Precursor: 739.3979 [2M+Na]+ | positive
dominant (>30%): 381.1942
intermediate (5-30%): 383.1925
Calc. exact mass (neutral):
358.2039
Empirical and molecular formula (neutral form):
C16H30N4O3S
Instrument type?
Bruker timsTOF Pro 2
CE:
40 eV
CCS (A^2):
268.4
